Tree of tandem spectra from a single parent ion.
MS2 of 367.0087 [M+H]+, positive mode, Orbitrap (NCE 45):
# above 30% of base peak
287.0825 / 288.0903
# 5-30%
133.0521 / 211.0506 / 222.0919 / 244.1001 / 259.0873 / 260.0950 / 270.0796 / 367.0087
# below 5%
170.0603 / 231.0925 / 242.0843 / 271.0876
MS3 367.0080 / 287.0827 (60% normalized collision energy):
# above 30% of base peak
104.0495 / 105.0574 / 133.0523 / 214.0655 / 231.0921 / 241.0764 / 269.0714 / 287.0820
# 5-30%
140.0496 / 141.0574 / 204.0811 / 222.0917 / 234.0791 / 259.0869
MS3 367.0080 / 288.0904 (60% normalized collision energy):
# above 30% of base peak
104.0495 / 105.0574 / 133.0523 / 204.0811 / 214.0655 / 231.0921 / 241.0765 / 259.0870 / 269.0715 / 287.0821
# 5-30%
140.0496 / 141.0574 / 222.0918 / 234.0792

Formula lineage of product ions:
C18H12BrN2O2+, minus BrH gives C18H11N2O2+
C18H12BrN2O2+, minus Br gives C18H12N2O2+
formula: C18H11BrN2O2
smiles: N#Cc1c(-c2ccccc2)cc(-c2cc(Br)ccc2O)[nH]c1=O
name: TCS PIM-1 1
